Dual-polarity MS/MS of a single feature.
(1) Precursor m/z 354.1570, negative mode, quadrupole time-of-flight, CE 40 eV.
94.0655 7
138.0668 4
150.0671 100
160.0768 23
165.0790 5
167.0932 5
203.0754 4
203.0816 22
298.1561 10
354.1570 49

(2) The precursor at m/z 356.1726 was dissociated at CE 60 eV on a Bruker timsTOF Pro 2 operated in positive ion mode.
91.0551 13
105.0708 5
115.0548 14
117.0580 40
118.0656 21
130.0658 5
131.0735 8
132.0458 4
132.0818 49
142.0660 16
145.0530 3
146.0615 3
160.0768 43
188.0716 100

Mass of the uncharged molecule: 355.1643 from 354.1570 as [M-H]-, 355.1653 from 356.1726 as [M+H]+.
Q: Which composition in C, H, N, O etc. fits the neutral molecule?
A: C18H21N5O3
Q: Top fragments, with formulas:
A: from the [M-H]- precursor, 203.0816 C11H11N2O2-; 165.0790 C7H9N4O-; 160.0768 C10H10NO-; 150.0671 C7H8N3O-; 94.0655 C6H8N-
Q: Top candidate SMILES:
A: CN1C(=O)CCc2cc(C(=O)N3CCCCC3c3nc(=O)[nH][nH]3)ccc21
